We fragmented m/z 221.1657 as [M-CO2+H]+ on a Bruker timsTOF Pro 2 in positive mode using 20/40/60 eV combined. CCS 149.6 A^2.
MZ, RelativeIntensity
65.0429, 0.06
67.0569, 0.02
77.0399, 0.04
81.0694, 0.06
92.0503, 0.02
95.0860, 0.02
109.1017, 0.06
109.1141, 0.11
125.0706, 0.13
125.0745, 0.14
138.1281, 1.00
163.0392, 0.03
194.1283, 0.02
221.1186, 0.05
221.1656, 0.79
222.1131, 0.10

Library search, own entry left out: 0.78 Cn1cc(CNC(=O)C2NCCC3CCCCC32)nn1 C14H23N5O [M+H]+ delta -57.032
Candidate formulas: C14H20N2O3 (+3.3 ppm), C8H21N6O2P (+7.2 ppm), C11H24N2O3S (-9.5 ppm); 13 CHNOPSFCl formulas within 10 ppm
Neutral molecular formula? C14H20N2O3
What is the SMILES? Cc1cc(CN2C(C(=O)O)CC3CCCCC32)no1
